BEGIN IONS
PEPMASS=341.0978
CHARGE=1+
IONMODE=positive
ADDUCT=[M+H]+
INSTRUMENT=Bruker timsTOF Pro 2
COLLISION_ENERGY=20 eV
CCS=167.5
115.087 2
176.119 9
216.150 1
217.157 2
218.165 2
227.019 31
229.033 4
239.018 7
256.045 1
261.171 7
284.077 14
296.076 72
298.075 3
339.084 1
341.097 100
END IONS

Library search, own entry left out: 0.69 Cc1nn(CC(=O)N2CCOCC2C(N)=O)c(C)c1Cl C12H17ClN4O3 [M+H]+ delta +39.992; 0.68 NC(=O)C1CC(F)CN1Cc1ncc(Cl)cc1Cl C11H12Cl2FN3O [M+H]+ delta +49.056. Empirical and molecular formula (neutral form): C14H21BrN4O. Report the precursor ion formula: C14H22BrN4O+. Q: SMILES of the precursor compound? CCC(C(N)=O)N1CCc2c(Br)cnc(N(C)C)c2C1.
